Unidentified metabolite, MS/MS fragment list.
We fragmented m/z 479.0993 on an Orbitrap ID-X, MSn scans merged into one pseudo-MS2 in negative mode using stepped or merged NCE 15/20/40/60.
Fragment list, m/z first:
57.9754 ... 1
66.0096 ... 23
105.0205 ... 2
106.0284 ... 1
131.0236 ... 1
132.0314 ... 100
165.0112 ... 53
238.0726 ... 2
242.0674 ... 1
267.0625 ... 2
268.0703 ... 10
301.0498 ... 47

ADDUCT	[M+HCOO]-
FORMULA	C17H18N6O6S
RDBE	12
GROUPS	alcohol; nitro; thioether; benzene ring; imidazole; pyrimidine
SMILES	Nc1nc(SCc2ccc([N+](=O)[O-])cc2)c2ncn(C3OC(CO)C(O)C3O)c2n1
NAME	NBTGR
